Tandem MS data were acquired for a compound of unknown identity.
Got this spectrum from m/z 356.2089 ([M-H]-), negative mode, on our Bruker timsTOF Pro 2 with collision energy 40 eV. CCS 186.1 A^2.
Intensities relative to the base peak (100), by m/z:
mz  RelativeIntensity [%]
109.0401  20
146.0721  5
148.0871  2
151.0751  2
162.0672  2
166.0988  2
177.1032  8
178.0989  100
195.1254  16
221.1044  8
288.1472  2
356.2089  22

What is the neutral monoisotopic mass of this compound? 357.2165. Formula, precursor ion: C19H26N5O2-. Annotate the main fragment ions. 221.1044 C10H13N4O2-, 195.1254 C9H15N4O-, 178.0989 C9H12N3O-, 177.1032 C10H13N2O-, 146.0721 C8H8N3-, 109.0401 C5H5N2O-. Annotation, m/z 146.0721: C8H8N3-. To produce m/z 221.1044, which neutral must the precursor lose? C9H13N. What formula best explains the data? C19H27N5O2. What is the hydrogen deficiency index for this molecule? 9. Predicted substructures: amide; methoxy; piperidine. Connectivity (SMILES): C1CCC(c2nc(COC)n[nH]2)N(C(=O)c2cccn2C2CCCC2)C1.
